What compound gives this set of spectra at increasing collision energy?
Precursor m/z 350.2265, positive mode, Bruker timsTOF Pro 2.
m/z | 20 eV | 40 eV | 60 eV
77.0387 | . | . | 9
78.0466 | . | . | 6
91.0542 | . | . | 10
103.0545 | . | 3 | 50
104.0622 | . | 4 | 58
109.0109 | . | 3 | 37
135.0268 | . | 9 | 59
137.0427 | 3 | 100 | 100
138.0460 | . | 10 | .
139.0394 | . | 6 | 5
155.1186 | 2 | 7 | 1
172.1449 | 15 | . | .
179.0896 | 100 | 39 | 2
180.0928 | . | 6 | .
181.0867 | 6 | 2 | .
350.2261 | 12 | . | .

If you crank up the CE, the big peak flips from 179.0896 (C11H15S+) to 137.0427 (C8H9S+).
{"adduct": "[M+H]+", "fragments": "179.0896 C11H15S+; 172.1449 C8H18N3O+; 137.0427 C8H9S+; 135.0268 C8H7S+; 109.0109 C6H5S+; 104.0622 C8H8+; 103.0545 C8H7+", "formula": "C19H31N3OS", "smiles": "CC(C)Sc1ccc(C(C)NC(=O)N2CCC(CN(C)C)C2)cc1"}
